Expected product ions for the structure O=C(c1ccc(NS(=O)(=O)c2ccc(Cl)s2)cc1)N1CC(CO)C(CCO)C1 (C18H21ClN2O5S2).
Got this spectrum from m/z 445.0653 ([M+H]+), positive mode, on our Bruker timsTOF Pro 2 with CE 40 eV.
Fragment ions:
#1 [119.037,4]
#2 [146.118,6]
#3 [180.919,4]
#4 [181.992,17]
#5 [264.148,3]
#6 [299.956,100]
Collision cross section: 206.9
